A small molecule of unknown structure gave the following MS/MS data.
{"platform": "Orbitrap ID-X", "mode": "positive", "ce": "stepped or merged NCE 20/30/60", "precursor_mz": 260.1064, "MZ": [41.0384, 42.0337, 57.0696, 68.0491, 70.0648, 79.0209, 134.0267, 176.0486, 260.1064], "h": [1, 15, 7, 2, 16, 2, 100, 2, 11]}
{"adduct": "[M+H]+", "neutral_mass": "259.0991", "precursor_ion": "C10H18N3O3S+", "fragments": "134.0267 C4H8NO2S+; 70.0648 C4H8N+; 57.0696 C4H9+; 42.0337 C2H4N+", "diagnostic_ions": "57.0696 = butyl cation", "formula": "C10H17N3O3S", "rdbe": "4", "groups": "sulfonamide", "smiles": "CC(C)(C)c1nc(CN2CCCS2(=O)=O)no1"}
